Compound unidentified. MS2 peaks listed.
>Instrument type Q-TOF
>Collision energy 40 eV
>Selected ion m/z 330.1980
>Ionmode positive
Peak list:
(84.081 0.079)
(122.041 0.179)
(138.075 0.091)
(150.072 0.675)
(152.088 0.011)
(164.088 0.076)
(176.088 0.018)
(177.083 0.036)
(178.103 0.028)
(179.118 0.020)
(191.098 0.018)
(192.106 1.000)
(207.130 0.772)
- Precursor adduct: [M+H]+
- Elemental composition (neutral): C19H24FN3O
- What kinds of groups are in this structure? tertiary amine; aniline nitrogen; benzene ring; piperazine; aryl fluoride
- Top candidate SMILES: CC1CN(c2ccccc2F)CCN1Cc1noc2c1CCCC2
